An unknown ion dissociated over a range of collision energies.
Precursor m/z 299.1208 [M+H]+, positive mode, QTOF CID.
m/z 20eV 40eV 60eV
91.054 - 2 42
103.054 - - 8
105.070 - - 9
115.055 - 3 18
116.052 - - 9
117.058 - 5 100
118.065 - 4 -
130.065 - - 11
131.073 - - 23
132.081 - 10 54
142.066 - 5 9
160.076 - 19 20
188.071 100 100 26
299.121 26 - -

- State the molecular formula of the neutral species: C14H16F2N2O3
- What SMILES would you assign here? FC(F)C(O)CNC(=O)c1ccc2c(c1)CCC(=O)N2C
